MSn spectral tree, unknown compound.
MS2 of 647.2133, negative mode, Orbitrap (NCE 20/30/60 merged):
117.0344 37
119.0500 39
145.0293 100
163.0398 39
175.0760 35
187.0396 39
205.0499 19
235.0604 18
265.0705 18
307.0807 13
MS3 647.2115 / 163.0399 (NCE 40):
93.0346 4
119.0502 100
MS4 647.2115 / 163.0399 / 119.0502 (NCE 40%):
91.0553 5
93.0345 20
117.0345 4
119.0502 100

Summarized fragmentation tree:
C35H35O12-, minus C26H28O9 gives C9H7O3-, minus CO2 gives C8H7O-
Q: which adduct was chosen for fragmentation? [M-H]-. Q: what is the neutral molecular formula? C35H36O12. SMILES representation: CC1CC(OC2OC(COC(=O)C=Cc3ccc(O)cc3)C(OC(=O)C=Cc3ccc(O)cc3)C(O)C2O)Cc2cc(O)cc(O)c21. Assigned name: feroxin B.
